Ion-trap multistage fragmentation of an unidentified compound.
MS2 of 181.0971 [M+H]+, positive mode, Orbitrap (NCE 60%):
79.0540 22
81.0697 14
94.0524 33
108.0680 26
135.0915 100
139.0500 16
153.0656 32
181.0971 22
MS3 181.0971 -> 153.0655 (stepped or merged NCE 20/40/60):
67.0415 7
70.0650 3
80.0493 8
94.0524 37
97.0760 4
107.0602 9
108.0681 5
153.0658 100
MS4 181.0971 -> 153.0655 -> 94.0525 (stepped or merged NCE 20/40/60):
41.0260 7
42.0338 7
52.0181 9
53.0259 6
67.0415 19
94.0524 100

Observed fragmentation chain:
C9H13N2O2+ -(C2H4)-> C7H9N2O2+ -(C2H3O2)-> C5H6N2+
1. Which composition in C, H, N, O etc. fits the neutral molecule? C9H12N2O2
2. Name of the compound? 2-(4,5,6,7-tetrahydro-1H-1,3-benzodiazol-1-yl)acetic acid
3. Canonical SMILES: O=C([O-])C[n+]1c[nH]c2c1CCCC2
